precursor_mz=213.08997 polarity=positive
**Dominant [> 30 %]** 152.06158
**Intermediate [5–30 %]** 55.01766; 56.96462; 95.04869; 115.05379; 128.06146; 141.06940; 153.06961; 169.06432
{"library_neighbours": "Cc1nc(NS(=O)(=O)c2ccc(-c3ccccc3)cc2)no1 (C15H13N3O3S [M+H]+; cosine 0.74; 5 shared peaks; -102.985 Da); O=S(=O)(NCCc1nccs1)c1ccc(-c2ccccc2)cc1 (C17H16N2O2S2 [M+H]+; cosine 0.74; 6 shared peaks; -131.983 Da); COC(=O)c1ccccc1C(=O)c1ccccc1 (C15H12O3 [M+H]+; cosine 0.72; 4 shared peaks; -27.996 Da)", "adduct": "[M+H-H2O]+", "candidate_formulas": "C8H15N4O2P (0.0 ppm), C9H14F4O2 (+1.2 ppm), C14H14O3 (-4.5 ppm); 7 CHNOPSFCl formulas within 5 ppm", "formula": "C14H14O3", "fragments": "169.06432 C12H9O+, 153.06961 C12H9+, 152.06158 C12H8+, 141.06940 C11H9+, 128.06146 C10H8+", "np_class": "Shikimates and Phenylpropanoids > Styrylpyrones", "groups": "lactone; methoxy; benzene ring", "smiles": "COC1=CC(=O)OC(C=Cc2ccccc2)C1", "name": "Kawain", "main_genus": "Piper", "instrument": "Orbitrap ID-X", "collision_energy": "60% (normalized)"}
